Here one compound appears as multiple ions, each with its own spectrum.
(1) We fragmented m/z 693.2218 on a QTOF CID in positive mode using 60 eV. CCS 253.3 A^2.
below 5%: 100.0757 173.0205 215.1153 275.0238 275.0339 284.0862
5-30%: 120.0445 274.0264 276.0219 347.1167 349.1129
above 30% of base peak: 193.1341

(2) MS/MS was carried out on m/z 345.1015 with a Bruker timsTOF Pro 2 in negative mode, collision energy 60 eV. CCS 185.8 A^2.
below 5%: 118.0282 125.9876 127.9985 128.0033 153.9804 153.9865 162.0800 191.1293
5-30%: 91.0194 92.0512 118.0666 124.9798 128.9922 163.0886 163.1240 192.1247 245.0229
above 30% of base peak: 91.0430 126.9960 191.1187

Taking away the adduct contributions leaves 346.1073 from 693.2218 as [2M+H]+, 346.1088 from 345.1015 as [M-H]-.
1. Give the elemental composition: C18H19ClN2O3
2. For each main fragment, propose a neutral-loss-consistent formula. from the [M-H]- precursor, 191.1187 C11H15N2O-, 126.9960 C6H4ClO-, 92.0512 C6H6N-, 91.0430 C6H5N-, 91.0194 C6H3O-
3. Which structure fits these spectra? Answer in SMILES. CCN(CC)C(=O)c1cccc(NC(=O)c2cc(Cl)ccc2O)c1
